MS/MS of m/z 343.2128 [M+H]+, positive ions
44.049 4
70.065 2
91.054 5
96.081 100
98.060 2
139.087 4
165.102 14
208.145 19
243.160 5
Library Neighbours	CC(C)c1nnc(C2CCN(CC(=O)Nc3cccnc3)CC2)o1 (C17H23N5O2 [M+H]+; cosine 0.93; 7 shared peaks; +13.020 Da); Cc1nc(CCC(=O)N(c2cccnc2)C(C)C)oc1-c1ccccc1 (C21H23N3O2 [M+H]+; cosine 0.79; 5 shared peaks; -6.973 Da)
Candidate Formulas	C19H26N4O2 (-0.2 ppm), C16H30ClF3N2 (+1.6 ppm), C16H27FN4O3 (-3.5 ppm); 18 CHNOPSFCl formulas within 5 ppm
Formula	C19H26N4O2
Fragments	243.160 C14H19N4+, 208.145 C11H18N3O+, 165.102 C9H13N2O+, 139.087 C7H11N2O+, 96.081 C6H10N+, 91.054 C7H7+, 44.049 C2H6N+
Smiles	CC(C)c1nnc(C2CCN(CC(=O)NCc3ccccc3)CC2)o1
Instrument	Orbitrap ID-X
Collision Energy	NCE 60%
